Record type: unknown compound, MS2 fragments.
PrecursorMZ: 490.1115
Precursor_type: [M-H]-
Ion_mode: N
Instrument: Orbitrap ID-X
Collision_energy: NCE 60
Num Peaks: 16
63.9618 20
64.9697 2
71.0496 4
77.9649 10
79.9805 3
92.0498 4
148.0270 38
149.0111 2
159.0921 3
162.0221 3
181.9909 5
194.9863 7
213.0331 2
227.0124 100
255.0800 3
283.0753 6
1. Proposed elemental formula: C22H25N3O6S2
2. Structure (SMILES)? COc1ccc(N2C(=O)C(C)(C)CS2(=O)=O)cc1S(=O)(=O)NCCc1c[nH]c2ccccc12
